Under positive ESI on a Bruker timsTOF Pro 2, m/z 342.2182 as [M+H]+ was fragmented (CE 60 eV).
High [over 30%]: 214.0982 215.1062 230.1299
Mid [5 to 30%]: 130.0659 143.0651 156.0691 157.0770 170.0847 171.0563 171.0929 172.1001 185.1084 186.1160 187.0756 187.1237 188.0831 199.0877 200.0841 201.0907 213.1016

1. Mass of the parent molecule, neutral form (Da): 341.2103
2. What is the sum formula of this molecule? C20H27N3O2
3. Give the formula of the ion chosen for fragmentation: C20H28N3O2+
4. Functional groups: amide, alcohol, benzene ring
5. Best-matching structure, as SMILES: CCc1nc2ccc(C(=O)NC3CCC(CO)CC3)cc2nc1CC
